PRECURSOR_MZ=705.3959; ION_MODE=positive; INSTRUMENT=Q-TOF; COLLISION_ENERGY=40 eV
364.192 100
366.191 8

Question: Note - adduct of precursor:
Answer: [2M+Na]+
Question: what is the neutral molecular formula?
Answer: C18H31NO3S
Question: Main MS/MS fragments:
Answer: 364.192 C18H31NNaO3S+
Question: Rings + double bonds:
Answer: 4
